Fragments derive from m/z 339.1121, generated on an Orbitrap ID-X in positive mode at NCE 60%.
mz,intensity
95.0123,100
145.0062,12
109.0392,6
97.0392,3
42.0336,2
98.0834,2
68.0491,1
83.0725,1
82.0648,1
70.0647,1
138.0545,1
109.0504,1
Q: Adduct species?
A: [M+H]+
Q: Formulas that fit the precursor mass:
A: C14H18N4O4S (-0.2 ppm), C17H14F4N2O (+1.8 ppm), C11H19FN4O5S (-3.5 ppm), C16H19ClN2O4 (+4.4 ppm); 41 CHNOPSFCl formulas within 5 ppm
Q: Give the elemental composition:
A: C14H18N4O4S
Q: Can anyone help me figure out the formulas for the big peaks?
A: 145.0062 C4H5N2O2S+; 95.0123 C5H3O2+
Q: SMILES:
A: Cn1cc(S(=O)(=O)N2CCCN(C(=O)c3ccco3)CC2)cn1
